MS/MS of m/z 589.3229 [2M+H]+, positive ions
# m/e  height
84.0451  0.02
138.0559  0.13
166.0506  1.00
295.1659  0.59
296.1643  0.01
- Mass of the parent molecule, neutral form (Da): 294.1580
- What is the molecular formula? C15H22N2O4
- Formula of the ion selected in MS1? C30H45N4O8+
- Assign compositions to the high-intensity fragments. 295.1659 C15H23N2O4+, 166.0506 C8H8NO3+, 138.0559 C7H8NO2+
- Structure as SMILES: CCC1(NC(=O)Cn2c(C)cc(O)cc2=O)CCOCC1
- Instrument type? Bruker timsTOF Pro 2
- Which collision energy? 20/40/60 eV combined
- CCS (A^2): 235.4
